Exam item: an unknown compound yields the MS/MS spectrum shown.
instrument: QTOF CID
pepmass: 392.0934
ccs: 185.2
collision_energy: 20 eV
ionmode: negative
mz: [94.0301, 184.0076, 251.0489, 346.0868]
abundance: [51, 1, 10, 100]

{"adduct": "[M+HCOO]-", "formula": "C16H17N3O4S", "smiles": "O=C(N)c1cccc(S(=O)(=O)N2CCC(Oc3cccnc3)C2)c1"}
